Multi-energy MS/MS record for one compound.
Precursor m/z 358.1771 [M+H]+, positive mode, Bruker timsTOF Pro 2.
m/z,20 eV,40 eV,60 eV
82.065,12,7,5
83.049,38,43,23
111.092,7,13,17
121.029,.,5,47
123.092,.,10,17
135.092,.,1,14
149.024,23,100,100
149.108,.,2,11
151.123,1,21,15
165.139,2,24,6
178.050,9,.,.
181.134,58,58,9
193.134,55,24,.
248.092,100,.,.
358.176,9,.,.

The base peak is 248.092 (C13H14NO4+) when the collision energy is low and 149.024 (C8H5O3+) when it is high.
{"formula": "C19H23N3O4", "name": "N-{[(2S,3R)-2-(1,3,5-trimethyl-1H-pyrazol-4-yl)oxolan-3-yl]methyl}-1,3-dioxaindane-5-carboxamide", "smiles": "Cc1nn(C)c(C)c1C1OCCC1CNC(=O)c1ccc2c(c1)OCO2"}
